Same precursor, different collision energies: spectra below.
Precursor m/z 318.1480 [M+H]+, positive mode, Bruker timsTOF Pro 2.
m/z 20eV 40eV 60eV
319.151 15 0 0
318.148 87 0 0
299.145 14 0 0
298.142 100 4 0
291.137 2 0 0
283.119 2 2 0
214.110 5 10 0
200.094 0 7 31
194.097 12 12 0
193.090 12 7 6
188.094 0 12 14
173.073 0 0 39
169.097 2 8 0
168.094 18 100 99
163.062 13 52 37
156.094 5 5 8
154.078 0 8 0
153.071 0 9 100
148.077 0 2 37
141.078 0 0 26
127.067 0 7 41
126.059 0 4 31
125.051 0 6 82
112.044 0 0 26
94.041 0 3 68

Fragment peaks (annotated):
298.142 C14H16N7O+; 168.094 C8H11FN3+; 163.062 C7H7N4O+; 127.067 C6H8FN2+; 126.059 C6H7FN2+; 125.051 C6H6FN2+; 112.044 C5H5FN2+
MolecularFormula:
C14H16FN7O
Structural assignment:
CCc1ncnc(N(C)Cc2nnc3c(=O)n(C)ccn23)c1F
